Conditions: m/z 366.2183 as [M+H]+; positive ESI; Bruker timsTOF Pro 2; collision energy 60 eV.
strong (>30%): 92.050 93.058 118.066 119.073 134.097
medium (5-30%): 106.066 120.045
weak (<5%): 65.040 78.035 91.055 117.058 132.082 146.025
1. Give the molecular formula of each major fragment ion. 134.097 C9H12N+, 118.066 C8H8N+, 93.058 C6H7N+
2. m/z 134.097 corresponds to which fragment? C9H12N+
3. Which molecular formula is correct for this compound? C22H27N3O2
4. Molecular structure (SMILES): CCCC(C(=O)Nc1ccc(C(=O)NC2CCCC2)cc1)c1ccccn1
5. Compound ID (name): N-cyclopentyl-4-[2-(pyridin-2-yl)pentanamido]benzamide
